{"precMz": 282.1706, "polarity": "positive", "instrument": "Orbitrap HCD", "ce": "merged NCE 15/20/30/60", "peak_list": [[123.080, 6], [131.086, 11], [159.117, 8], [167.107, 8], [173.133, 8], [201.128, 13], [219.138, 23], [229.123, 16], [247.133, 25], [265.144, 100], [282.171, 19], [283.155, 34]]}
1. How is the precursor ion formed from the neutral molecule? [M+NH4]+
2. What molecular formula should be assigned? C15H20O4
3. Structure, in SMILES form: C=C(C(=O)O)C1CC2(C)C(=O)CCC23OC1CC3C
4. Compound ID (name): Ambrosic acid
5. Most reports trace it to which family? Asteraceae
